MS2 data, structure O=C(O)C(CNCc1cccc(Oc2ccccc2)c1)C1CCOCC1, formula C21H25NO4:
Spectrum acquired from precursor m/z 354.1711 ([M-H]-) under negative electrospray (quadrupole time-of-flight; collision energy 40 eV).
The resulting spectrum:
93.0353(62) <C6H5O->
122.0610(25) <C7H8NO->
143.0714(10) <C7H11O3->
167.0499(15) <C12H7O->
169.0662(56) <C12H9O->
181.0655(36) <C13H9O->
182.0734(31) <C13H10O->
198.0926(100) <C13H12NO->
Collision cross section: 190.2
